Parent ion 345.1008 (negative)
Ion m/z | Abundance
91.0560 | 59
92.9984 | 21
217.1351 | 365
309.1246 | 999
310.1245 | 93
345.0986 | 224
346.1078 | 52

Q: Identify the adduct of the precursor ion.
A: [M-H]-
Q: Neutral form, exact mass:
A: 346.1084
Q: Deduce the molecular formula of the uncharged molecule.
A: C18H19ClN2O3
Q: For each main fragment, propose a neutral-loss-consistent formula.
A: 309.1246 C18H17N2O3-; 217.1351 C13H17N2O-; 91.0560 C7H7-
Q: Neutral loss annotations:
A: ClH (hydrogen chloride) to 309.1246
Q: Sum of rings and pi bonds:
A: 10
Q: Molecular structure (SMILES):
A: Cc1ccccc1C(=O)NC1CCN(C(=O)c2ccc(Cl)o2)CC1
Q: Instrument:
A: Bruker timsTOF Pro 2
Q: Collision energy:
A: stepped 20/40 eV
Q: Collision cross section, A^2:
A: 189.0
